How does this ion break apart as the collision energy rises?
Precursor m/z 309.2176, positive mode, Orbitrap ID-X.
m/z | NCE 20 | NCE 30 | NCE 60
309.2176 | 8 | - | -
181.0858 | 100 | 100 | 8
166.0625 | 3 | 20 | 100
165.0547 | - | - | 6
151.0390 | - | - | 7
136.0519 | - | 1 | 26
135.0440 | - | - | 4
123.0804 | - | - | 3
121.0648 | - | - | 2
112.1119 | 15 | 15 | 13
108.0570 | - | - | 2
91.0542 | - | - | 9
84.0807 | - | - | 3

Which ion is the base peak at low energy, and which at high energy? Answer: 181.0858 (C10H13O3+) and 166.0625 (C9H10O3+), respectively.
1. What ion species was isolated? [M+H]+
2. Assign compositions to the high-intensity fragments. 181.0858 C10H13O3+; 166.0625 C9H10O3+; 136.0519 C8H8O2+; 112.1119 C7H14N+
3. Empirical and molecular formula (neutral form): C17H28N2O3
4. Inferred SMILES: CCN1CCCC1CNCc1ccc(OC)c(OC)c1OC
5. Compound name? 1-(1-ethylpyrrolidin-2-yl)-N-(2,3,4-trimethoxybenzyl)methanamine
